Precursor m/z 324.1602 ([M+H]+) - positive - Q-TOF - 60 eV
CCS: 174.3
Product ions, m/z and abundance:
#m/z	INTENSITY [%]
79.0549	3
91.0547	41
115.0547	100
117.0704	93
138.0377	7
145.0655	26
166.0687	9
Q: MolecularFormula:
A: C20H21NO3
Q: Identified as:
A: 3-[(2,3-dihydro-1H-inden-4-yl)formamido]-2-methyl-2-phenylpropanoic acid
Q: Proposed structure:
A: c1cc2c(c(C(=O)NCC(C)(C(=O)O)c3ccccc3)c1)CCC2
